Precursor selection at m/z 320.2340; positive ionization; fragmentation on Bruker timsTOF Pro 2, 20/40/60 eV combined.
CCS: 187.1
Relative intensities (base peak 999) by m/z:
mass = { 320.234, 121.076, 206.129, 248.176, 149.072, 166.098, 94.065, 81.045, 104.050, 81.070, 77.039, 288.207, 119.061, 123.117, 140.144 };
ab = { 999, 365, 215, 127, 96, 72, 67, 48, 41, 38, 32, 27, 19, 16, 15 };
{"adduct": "[M+H]+", "formula": "C18H29N3O2", "smiles": "CCC1(CC)C(NC(=O)C2CCn3cncc3C2)C(C)C1OC"}
